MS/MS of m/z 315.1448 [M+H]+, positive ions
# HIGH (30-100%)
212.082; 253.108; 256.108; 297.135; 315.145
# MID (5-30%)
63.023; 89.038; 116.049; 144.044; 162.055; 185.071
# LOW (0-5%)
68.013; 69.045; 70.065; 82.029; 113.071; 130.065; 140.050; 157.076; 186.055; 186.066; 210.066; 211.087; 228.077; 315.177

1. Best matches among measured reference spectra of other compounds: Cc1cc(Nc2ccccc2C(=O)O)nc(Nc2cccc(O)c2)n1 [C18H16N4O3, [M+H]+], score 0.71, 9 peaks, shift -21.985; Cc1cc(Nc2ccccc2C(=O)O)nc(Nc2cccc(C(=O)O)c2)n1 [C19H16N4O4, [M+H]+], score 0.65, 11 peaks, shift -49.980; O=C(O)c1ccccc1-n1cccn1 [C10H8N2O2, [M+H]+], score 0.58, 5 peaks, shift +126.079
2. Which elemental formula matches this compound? C16H18N4O3
3. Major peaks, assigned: 297.135 C16H17N4O2+; 256.108 C14H14N3O2+; 253.108 C14H13N4O+; 212.082 C12H10N3O+; 89.038 C7H5+
4. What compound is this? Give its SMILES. Cc1cc(Nc2ccccc2C(=O)O)nc(N2CCOCC2)n1
5. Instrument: Orbitrap ID-X, MSn scans merged into one pseudo-MS2
6. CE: NCE 20/40/45/60 merged
